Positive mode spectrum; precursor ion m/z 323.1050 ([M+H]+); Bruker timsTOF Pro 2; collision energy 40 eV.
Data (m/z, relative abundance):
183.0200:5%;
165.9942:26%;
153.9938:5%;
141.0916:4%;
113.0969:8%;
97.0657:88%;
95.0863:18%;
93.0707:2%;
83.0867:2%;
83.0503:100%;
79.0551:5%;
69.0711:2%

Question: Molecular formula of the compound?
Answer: C13H17F3N2O2S
Question: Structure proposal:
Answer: CC(C(=O)NCc1nc(C(F)(F)F)cs1)C1CCOCC1
